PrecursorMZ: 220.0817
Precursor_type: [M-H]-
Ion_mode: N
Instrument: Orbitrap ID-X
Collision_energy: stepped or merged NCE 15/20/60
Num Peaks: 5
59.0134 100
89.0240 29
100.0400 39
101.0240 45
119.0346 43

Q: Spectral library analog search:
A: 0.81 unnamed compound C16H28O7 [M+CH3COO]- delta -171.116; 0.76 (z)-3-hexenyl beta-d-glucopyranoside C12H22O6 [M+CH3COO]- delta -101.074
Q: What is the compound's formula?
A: C8H15NO6
Q: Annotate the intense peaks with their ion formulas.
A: 119.0346 C4H7O4-; 101.0240 C4H5O3-; 100.0400 C4H6NO2-; 89.0240 C3H5O3-; 59.0134 C2H3O2-
Q: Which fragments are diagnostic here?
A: 59.0134 = acetate or sugar cross-ring ion
Q: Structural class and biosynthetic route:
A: Carbohydrates > Aminosugars and aminoglycosides
Q: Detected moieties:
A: amide, alcohol
Q: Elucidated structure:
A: O=C(C)NC1C(O)OC(CO)C(O)C1O
Q: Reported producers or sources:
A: Homo sapiens, Escherichia coli, Caenorhabditis elegans
